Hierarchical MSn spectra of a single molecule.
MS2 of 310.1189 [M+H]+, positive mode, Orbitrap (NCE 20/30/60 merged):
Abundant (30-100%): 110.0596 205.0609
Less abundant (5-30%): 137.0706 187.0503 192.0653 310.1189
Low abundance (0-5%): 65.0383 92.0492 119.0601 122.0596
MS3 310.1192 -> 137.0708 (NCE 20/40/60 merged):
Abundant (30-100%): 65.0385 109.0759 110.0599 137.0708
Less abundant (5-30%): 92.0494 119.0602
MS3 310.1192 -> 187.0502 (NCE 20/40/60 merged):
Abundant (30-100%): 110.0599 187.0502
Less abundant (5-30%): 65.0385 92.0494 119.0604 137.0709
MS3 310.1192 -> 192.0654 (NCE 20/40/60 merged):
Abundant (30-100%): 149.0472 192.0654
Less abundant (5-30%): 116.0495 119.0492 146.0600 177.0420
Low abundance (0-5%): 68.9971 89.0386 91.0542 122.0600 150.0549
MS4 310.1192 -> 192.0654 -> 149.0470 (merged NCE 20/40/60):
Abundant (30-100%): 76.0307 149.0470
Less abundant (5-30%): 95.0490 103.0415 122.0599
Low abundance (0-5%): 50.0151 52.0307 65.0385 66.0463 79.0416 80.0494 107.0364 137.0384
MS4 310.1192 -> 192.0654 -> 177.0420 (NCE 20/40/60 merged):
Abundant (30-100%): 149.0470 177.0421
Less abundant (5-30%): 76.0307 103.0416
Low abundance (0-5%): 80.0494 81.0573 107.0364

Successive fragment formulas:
C17H16N3O3+ -(C7H9NO)-> C10H7N2O2+
What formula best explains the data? C17H15N3O3. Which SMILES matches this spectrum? c1(C)cccn2c(=O)c(C(=O)Nc3ccc(OC)cc3)cnc12. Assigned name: N-(4-methoxyphenyl)-9-methyl-4-oxo-4H-pyrido[1,2-a]pyrimidine-3-carboxamide.
